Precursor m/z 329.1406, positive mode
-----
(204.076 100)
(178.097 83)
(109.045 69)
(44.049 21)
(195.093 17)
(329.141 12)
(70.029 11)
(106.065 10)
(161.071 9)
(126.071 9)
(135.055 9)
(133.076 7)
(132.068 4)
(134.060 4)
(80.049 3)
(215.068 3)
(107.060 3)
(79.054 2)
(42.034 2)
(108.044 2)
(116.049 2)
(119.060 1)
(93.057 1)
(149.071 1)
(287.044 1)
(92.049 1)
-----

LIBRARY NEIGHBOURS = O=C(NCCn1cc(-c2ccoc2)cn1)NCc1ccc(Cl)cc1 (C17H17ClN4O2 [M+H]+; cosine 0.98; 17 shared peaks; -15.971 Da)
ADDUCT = [M+H]+
FORMULA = C17H17FN4O2
DIAGNOSTIC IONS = 109.045 = fluorobenzyl
SMILES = O=C(NCCn1cc(-c2ccco2)cn1)NCc1ccc(F)cc1
INSTRUMENT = Orbitrap ID-X
COLLISION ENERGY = stepped or merged NCE 15/20/60
